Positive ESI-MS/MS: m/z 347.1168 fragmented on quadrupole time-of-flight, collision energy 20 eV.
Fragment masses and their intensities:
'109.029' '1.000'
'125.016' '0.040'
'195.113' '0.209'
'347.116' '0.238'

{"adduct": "[M+H]+", "formula": "C18H19ClN2O3", "fragments": "195.113 C10H15N2O2+, 125.016 C7H6Cl+, 109.029 C6H5O2+", "diagnostic_ions": "125.016 = chlorobenzyl", "rdbe": "10", "smiles": "C(=O)(Cc1ccccc1Cl)N1CCN(C(=O)c2ccoc2C)CC1"}
